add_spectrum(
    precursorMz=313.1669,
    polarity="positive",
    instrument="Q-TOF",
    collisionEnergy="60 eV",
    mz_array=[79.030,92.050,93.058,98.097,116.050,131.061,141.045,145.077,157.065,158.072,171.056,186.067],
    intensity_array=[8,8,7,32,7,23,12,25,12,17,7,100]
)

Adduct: [M+H]+
Formula: C17H20N4O2
Smiles: CC1NCCCC1C(=O)Nc1ccc(Oc2ncccn2)cc1
